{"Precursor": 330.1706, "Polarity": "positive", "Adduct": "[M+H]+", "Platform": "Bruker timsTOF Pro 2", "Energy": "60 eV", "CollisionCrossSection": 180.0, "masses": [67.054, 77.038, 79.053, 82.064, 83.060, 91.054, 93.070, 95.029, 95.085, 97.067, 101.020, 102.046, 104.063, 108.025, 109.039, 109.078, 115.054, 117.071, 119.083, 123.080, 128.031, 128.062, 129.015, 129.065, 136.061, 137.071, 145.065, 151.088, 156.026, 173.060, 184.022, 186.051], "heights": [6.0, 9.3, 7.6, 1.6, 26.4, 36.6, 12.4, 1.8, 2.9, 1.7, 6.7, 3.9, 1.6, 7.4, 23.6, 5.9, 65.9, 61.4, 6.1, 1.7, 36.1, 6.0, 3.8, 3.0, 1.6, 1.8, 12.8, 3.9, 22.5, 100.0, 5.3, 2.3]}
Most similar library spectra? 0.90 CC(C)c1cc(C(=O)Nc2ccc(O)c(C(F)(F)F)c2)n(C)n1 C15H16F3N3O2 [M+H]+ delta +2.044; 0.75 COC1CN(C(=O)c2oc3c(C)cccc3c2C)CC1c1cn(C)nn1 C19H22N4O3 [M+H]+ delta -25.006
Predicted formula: C19H23NO4
PRECURSOR_FORMULA: C19H24NO4+
Identify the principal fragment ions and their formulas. 173.060 C11H9O2+, 117.071 C9H9+, 115.054 C9H7+
Identify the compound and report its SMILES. o1c(C(=O)NC2CCOC23CCOCC3)c(C)c2cccc(C)c12
